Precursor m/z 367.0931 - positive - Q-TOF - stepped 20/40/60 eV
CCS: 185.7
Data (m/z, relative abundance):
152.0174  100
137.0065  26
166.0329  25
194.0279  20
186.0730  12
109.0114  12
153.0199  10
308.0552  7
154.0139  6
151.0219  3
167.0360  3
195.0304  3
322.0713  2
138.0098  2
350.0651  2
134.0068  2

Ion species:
[M+H]+
Monoisotopic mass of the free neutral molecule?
366.0850
Assign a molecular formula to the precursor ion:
C17H17F2N2O3S+
Major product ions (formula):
308.0552 C15H12F2NO2S+
Peak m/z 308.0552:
C15H12F2NO2S+
Proposed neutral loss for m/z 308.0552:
C2H5NO
Molecular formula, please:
C17H16F2N2O3S
Degree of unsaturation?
10
Which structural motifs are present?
amide; thioether; benzene ring
In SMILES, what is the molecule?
Cc1ccc(NC(=O)c2ccccc2SCC(N)=O)cc1OC(F)F
Compound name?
2-[(carbamoylmethyl)sulfanyl]-N-[3-(difluoromethoxy)-4-methylphenyl]benzamide
